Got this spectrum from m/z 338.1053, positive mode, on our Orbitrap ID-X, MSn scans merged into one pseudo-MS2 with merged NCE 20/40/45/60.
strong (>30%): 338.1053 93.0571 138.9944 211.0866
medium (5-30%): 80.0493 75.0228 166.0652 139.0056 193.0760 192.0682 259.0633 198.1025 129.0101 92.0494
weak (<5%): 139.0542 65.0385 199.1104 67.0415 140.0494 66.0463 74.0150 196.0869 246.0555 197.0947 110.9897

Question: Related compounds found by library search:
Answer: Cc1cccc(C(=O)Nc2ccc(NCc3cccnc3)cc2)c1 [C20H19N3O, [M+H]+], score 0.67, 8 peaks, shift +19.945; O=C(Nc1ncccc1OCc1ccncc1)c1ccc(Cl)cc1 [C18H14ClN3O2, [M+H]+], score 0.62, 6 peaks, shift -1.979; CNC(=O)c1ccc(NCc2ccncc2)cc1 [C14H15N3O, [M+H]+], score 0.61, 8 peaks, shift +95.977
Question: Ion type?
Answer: [M+H]+
Question: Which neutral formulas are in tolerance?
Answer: C19H16ClN3O (-0.5 ppm), C10H22Cl2FN3O4 (+2.6 ppm), C11H22F3NO3S2 (-3.8 ppm), C8H19Cl2F2N7O (-4.7 ppm); 37 CHNOPSFCl formulas within 5 ppm
Question: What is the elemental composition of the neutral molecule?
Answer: C19H16ClN3O
Question: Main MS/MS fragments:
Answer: 211.0866 C13H11N2O+, 138.9944 C7H4ClO+, 93.0571 C6H7N+, 80.0493 C5H6N+, 75.0228 C6H3+
Question: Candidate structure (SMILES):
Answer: n1ccc(CNc2cccc(NC(=O)c3ccccc3Cl)c2)cc1
